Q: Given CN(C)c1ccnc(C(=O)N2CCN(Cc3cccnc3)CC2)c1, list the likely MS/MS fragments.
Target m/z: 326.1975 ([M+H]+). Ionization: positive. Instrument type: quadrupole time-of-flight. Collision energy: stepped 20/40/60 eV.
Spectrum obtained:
mz,intensity,formula
92.050,23,C6H6N+
106.053,12,C6H6N2+
121.076,100,C7H9N2+
148.088,17,C8H10N3+
192.114,90,C10H14N3O+
283.155,21,C16H19N4O+
308.187,31,C18H22N5+
326.198,100,C18H24N5O+
Ion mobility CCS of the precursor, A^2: 183.6
